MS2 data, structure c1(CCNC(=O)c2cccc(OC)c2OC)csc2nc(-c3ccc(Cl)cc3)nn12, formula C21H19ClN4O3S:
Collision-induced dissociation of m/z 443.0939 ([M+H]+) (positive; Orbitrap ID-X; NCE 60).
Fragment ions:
# major, 30-100%
165.0547
# moderate, 5-30%
122.0362	150.0311	168.0418	262.0204
# minor, 0-5%
79.0542	85.0106	95.0491	109.0647	121.0284
